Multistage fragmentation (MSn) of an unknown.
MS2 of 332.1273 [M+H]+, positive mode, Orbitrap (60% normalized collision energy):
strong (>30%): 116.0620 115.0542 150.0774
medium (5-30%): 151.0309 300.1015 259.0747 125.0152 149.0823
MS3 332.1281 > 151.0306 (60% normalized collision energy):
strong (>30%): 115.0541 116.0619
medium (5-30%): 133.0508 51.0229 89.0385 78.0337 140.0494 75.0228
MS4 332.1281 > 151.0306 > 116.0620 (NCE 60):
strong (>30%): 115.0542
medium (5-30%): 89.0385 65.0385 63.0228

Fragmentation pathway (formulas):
C16H19ClN5O+ -(C7H11N5O)-> C9H8Cl+ -(Cl)-> C9H8+
Q: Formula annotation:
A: C16H18ClN5O
Q: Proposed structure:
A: c1nc(NCC(C)(OC)c2cccc(Cl)c2)c2cnn(C)c2n1
